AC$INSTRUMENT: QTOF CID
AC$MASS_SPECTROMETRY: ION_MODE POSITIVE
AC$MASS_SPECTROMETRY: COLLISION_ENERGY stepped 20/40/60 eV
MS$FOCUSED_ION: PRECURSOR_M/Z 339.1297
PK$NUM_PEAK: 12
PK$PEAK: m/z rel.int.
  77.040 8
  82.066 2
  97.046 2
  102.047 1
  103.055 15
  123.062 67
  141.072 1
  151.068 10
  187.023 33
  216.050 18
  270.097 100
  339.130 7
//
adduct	[M+H]+
neutral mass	338.1213
precursor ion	C15H20FN4O2S+
formula	C15H19FN4O2S
smiles	Cc1cc(S(=O)(=O)N2CCCC(n3ccnn3)C2)cc(C)c1F
